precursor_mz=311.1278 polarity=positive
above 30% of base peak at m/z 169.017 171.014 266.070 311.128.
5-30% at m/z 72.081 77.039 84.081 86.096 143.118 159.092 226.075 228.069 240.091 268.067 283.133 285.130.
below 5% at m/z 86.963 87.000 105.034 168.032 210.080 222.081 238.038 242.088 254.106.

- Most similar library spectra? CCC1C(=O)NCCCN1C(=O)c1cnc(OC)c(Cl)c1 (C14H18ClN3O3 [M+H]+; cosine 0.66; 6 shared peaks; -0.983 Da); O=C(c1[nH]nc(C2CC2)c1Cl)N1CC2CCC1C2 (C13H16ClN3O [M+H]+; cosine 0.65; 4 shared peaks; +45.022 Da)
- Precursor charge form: [M+H]+
- Candidate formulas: C14H19ClN4O2 (+2.8 ppm), C14H18F4O3 (+4.2 ppm), C9H19FN6O3S (-5.8 ppm); 44 CHNOPSFCl formulas within 10 ppm
- Molecular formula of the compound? C14H19ClN4O2
- Formula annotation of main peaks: 283.133 C13H20ClN4O+, 266.070 C12H13ClN3O2+, 226.075 C10H13ClN3O+, 169.017 C7H6ClN2O+, 72.081 C4H10N+
- Predicted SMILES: CCN1CCCN(C(=O)c2[nH]nc(C3CC3)c2Cl)CC1=O
- MS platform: Bruker timsTOF Pro 2
- CE: 20/40/60 eV combined
- Collision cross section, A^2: 170.9
